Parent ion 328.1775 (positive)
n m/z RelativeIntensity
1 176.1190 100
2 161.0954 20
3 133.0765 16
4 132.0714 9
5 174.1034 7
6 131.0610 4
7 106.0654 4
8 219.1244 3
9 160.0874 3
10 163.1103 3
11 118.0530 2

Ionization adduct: [M+H]+. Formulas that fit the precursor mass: C17H21N5O2 (+2.1 ppm), C14H31ClNO3P (-8.5 ppm), C10H26N5O5P (+9.4 ppm); 30 CHNOPSFCl formulas within 10 ppm. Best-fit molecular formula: C17H21N5O2. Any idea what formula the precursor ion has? C17H22N5O2+. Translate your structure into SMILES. CN(C)c1ccc(C2CCCN2C(=O)c2ocnc2C2CC2)nn1. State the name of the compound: 6-[1-(4-cyclopropyl-1,3-oxazole-5-carbonyl)pyrrolidin-2-yl]-N,N-dimethylpyridazin-3-amine. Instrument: Bruker timsTOF Pro 2. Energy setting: 40 eV. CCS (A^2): 180.5.
